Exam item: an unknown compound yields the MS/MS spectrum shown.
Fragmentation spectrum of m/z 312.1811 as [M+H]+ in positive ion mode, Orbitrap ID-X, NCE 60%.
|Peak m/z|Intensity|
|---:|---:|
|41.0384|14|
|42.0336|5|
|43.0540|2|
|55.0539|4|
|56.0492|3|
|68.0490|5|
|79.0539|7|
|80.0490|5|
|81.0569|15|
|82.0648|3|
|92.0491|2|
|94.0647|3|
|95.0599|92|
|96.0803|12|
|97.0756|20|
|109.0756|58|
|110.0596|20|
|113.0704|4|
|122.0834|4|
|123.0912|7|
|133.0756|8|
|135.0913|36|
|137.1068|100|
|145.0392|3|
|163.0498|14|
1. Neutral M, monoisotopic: 311.1746
2. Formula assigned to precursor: C17H22N5O+
3. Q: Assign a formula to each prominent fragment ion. 137.1068 C8H13N2+, 135.0913 C8H11N2+, 109.0756 C6H9N2+, 97.0756 C5H9N2+, 95.0599 C5H7N2+
4. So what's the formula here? C17H21N5O
5. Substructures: amide; pyridine; imidazole; pyrazole
6. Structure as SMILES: CCCn1nc(C)cc1CN(C)C(=O)c1cn2ccccc2n1
